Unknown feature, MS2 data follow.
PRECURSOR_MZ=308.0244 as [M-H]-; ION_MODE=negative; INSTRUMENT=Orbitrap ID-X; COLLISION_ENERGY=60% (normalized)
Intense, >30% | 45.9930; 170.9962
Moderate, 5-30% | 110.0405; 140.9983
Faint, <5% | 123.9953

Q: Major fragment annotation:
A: 170.9962 C6H4ClN2O2-; 123.9953 C6H3ClN-; 110.0405 C6H5FN-; 45.9930 NO2-
Q: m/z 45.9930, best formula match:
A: NO2-
Q: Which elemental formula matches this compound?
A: C13H9ClFN3O3
Q: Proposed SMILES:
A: O=C(Nc1ccc(F)cc1)Nc1ccc(Cl)c([N+](=O)[O-])c1
Q: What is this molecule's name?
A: DTHIB
